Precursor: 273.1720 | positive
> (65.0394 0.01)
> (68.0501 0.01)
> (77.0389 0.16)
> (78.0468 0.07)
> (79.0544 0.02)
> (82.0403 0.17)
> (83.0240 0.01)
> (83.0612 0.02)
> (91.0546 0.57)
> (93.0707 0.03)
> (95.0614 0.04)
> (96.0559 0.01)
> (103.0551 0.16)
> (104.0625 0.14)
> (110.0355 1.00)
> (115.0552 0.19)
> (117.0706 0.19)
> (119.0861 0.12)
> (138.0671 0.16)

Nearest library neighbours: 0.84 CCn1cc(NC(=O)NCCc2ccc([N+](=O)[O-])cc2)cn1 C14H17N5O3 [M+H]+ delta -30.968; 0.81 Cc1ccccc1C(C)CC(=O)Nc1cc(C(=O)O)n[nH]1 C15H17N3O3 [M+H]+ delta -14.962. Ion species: [M+H]+. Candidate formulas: C15H20N4O (+3.7 ppm), C15H28S2 (+5.4 ppm), C14H24O5 (+8.6 ppm); 11 CHNOPSFCl formulas within 10 ppm. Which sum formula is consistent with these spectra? C15H20N4O. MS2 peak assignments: 117.0706 C9H9+, 115.0552 C9H7+, 110.0355 C4H4N3O+, 91.0546 C7H7+, 82.0403 C3H4N3+. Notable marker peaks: 91.0546 = benzyl/tropylium, 77.0389 = phenyl. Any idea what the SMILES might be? CCc1ccccc1CNC(=O)Nc1cnn(CC)c1. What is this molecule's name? 3-(1-ethyl-1H-pyrazol-4-yl)-1-[(2-ethylphenyl)methyl]urea. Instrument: Bruker timsTOF Pro 2. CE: 60 eV. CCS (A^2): 172.6.
